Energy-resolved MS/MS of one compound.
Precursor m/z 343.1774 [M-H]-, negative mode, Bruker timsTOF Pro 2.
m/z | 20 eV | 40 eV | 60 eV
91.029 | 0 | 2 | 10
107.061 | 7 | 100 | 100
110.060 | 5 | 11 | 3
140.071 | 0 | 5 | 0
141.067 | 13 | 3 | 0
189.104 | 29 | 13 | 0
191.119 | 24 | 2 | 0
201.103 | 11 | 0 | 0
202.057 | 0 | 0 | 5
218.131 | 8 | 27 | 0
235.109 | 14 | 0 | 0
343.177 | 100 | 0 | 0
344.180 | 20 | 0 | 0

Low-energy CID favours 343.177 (C18H23N4O3-), whereas high-energy CID favours 107.061 (C6H7N2-).
Fragmentation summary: 235.109 C12H15N2O3-; 218.131 C12H16N3O-; 201.103 C12H13N2O-; 191.119 C11H15N2O-; 189.104 C11H13N2O-; 141.067 C6H9N2O2-; 110.060 C6H8NO-; 107.061 C6H7N2-
Assigned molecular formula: C18H24N4O3
Structural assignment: Cc1cccc(NC(=O)C2CCCN(C(=O)C3CCCC(=O)N3)C2)n1
